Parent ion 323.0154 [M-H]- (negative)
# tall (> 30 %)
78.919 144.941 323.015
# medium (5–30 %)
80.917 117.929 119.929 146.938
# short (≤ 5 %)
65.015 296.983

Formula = C12H13BrN4O2
Precursor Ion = C12H12BrN4O2-
Fragments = 144.941 C3H2BrN2-, 78.919 Br-, 65.015 C3HN2-
Groups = amide; pyridine; pyrazole; aryl bromide
Smiles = CCOc1ncccc1CNC(=O)c1[nH]ncc1Br
Instrument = Bruker timsTOF Pro 2
Collision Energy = stepped 20/40/60 eV
Ccs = 170.2
